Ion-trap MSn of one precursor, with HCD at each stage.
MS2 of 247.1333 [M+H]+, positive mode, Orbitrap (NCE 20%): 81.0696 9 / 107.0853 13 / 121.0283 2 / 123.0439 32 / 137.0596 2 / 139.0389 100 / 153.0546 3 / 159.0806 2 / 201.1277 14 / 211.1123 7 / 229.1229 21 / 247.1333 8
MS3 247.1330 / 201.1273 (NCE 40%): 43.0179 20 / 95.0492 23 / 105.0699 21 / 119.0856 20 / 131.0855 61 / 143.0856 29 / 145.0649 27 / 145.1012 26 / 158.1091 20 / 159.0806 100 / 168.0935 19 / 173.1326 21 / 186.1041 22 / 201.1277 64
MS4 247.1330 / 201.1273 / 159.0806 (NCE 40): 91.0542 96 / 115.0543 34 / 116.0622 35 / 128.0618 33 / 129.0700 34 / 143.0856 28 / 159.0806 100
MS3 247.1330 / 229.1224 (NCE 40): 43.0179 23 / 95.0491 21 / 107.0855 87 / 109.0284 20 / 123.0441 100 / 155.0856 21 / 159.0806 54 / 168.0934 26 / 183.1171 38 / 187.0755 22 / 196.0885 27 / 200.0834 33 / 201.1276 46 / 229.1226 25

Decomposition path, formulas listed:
C15H19O3+, minus CH2O2 gives C14H17O+, minus C3H6 gives C11H11O+
C15H19O3+, minus H2O gives C15H17O2+
Q: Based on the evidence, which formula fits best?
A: C15H18O3
Q: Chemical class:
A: Sesquiterpenoids
Q: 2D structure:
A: CC1=CCCC2(C)OC2C(=O)c2c(C)coc2C1
Q: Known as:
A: Zederone
